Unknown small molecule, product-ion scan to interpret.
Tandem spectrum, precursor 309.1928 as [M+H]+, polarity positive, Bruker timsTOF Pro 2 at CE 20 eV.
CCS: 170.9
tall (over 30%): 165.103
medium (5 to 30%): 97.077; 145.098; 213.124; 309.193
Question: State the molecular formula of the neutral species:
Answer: C15H24N4O3
Question: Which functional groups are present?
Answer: amide, morpholine, pyrazole
Question: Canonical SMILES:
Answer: CNC(=O)C1CN(C(=O)CC(C)n2nc(C)cc2C)CCO1
